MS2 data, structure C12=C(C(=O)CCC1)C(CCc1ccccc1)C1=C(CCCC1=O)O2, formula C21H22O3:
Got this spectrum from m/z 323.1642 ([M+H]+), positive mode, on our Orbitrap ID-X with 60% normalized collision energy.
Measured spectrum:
55.018 4
91.054 7
105.069 3
129.070 2
131.085 3
141.070 7
155.085 5
159.080 4
175.075 9
201.091 100
217.086 71
217.123 4
219.101 23
